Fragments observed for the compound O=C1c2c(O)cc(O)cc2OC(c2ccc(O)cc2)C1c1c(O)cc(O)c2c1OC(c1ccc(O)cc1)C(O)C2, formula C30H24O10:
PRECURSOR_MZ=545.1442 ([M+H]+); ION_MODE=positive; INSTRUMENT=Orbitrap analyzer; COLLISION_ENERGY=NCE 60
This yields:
107.0493, 27 C7H7O+;
121.0286, 14 C7H5O2+;
135.0444, 8 C8H7O2+;
153.0185, 100 C7H5O4+;
163.0393, 26 C9H7O3+;
185.0603, 5 C12H9O2+;
199.0759, 7 C13H11O2+;
227.0710, 16 C14H11O3+;
231.0659, 6 C13H11O4+;
239.0709, 6 C15H11O3+;
255.0658, 37 C15H11O4+;
257.0815, 7 C15H13O4+
